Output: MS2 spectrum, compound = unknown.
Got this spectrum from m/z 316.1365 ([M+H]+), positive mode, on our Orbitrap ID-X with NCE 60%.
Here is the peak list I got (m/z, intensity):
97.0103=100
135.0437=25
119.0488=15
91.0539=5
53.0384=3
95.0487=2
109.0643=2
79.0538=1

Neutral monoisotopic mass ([M+H]+): 316.1365 - 1.0073 = 315.1292 Da
Mass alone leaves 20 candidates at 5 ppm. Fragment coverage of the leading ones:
C18H21NO2S -0.2 ppm, 100%
C13H22ClN5S +2.5 ppm, 88%
C15H19F2NO4 +3.2 ppm, 100%
C15H22FNO3S -3.9 ppm, 100%
Although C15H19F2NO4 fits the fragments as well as C18H21NO2S does, the formula is C18H21NO2S (-0.2 ppm, RDBE 9).
Fragment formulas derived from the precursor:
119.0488 C8H7O+, loss of C10H15NOS
97.0103 C5H5S+, loss of C13H17NO2
91.0539 C7H7+, loss of C11H15NO2S
53.0384 C4H5+, loss of C14H17NO2S
Product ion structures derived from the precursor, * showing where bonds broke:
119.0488 *C(=O)c1ccccc1C
97.0103 *Cc1cccs1
91.0539 *c1ccccc1C
Formula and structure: C18H21NO2S; Cc1ccccc1C(=O)N(Cc1cccs1)C1CCOCC1
